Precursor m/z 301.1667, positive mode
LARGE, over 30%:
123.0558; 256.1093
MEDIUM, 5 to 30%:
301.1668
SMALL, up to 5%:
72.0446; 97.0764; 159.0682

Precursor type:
[M+H]+
So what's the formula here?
C16H20N4O2
Predicted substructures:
amide, benzene ring, pyrazole
Compound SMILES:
c1(C(=O)Nc2cc(C(=O)N(C)C)ccc2C)cnn(C)c1C
MS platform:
Bruker timsTOF Pro 2
Which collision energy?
20/40/60 eV combined
Collision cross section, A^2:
176.3
